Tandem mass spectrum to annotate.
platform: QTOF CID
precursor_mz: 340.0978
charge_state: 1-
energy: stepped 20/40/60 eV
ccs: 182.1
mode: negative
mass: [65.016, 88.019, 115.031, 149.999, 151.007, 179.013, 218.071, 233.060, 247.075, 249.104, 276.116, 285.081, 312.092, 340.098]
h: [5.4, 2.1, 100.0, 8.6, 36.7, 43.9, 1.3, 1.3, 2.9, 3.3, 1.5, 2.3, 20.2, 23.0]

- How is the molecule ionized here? [M-H]-
- neutral_monoisotopic_mass: 341.1043
- Report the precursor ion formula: C17H15ClN5O-
- MS2 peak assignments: 179.013 C7H4ClN4-
- Formula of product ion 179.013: C7H4ClN4-
- Which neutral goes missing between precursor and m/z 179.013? C10H11NO
- Formula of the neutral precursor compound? C17H16ClN5O
- Unsaturation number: 12
- What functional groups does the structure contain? amide, benzene ring, aryl chloride
- SMILES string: c1(CCC)ccccc1NC(=O)c1ccc(-n2cnnn2)cc1Cl
